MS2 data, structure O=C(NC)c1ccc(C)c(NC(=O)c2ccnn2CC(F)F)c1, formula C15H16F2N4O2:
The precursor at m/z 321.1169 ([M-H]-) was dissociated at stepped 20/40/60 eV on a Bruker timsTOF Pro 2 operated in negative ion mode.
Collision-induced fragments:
m/z | abundance
:-: | :-:
84.026 | 15
132.046 | 11
134.036 | 62
185.072 | 13
189.067 | 19
224.083 | 21
281.105 | 100
301.112 | 23
